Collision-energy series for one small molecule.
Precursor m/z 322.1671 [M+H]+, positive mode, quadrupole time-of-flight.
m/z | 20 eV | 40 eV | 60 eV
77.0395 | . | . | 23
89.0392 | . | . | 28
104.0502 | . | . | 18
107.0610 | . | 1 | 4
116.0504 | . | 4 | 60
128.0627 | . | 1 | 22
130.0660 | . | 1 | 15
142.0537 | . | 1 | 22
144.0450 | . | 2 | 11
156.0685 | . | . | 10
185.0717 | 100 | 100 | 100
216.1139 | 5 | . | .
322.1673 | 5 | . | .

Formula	C18H19N5O
Smiles	Cc1nn(-c2ccccc2)cc1C(=O)N(C)CCc1cnccn1
Name	N,3-dimethyl-1-phenyl-N-[2-(pyrazin-2-yl)ethyl]-1H-pyrazole-4-carboxamide
